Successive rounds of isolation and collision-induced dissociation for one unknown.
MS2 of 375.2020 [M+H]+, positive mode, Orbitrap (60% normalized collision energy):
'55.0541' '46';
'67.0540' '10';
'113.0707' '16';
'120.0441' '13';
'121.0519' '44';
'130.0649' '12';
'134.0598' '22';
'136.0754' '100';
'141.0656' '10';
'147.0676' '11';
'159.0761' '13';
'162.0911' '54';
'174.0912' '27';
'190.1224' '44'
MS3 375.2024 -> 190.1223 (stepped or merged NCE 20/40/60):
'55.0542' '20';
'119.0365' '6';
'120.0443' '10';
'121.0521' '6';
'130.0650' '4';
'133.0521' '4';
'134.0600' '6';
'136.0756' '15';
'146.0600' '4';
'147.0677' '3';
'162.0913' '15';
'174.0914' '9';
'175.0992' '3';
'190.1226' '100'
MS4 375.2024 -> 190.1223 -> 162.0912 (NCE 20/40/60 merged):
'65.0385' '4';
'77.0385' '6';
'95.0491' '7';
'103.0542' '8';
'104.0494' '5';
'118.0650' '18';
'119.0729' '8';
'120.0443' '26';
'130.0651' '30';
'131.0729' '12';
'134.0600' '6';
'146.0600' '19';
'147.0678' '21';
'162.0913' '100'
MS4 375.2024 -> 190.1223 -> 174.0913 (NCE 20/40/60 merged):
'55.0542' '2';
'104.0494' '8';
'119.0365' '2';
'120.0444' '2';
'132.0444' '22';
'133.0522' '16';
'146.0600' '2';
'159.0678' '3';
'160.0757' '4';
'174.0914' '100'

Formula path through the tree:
C19H27N4O4+ -(C7H11N3O3)-> C12H16NO+ -(C2H4)-> C10H12NO+
C19H27N4O4+ -(C7H11N3O3)-> C12H16NO+ -(CH4)-> C11H12NO+
FORMULA: C19H26N4O4
SMILES: c1cccc(N2CCC(NC(=O)CN3C(=O)NC(C)(C)C3=O)CC2)c1OC
